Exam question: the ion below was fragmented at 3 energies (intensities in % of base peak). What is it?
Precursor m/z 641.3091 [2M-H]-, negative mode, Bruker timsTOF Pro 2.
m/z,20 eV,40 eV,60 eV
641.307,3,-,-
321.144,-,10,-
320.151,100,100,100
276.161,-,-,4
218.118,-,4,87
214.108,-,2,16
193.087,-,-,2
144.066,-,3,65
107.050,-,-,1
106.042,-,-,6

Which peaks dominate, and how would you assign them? 320.151 C17H22NO5-; 218.118 C13H16NO2-; 214.108 C10H16NO4-; 144.066 C6H10NO3-. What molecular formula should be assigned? C17H23NO5. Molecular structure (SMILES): c1(CC(C)(C)C(=O)N2CCOC(C)(C(=O)O)C2)ccc(O)cc1. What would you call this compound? 4-[3-(4-hydroxyphenyl)-2,2-dimethylpropanoyl]-2-methylmorpholine-2-carboxylic acid.
